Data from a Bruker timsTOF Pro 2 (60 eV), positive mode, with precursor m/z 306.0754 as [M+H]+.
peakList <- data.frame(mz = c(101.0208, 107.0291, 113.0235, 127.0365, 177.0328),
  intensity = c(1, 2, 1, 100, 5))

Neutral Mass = 305.0675
Precursor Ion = C13H12F4NO3+
Formula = C13H11F4NO3
Smiles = O=C(O)C1CC1C(=O)NC(c1ccc(F)cc1)C(F)(F)F
